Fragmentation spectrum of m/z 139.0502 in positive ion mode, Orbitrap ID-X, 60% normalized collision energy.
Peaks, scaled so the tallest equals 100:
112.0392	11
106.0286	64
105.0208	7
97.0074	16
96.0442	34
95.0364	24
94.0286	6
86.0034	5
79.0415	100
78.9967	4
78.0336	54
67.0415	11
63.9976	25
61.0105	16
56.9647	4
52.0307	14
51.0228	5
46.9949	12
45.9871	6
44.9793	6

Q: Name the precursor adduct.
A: [M+H]+
Q: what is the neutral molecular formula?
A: C6H6N2O2
Q: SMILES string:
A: NC(=O)c1ccc[n+]([O-])c1
Q: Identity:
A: Nicotinamide N-oxide
